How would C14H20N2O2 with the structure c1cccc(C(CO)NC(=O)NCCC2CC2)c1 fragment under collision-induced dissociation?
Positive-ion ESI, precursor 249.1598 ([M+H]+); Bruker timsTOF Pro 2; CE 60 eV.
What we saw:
77.039   100 C6H5+
79.054   7 C6H7+
91.054   15 C7H7+
102.047   5 C8H6+
103.055   97 C8H7+
120.082   3 C8H10N+
Collision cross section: 159.1
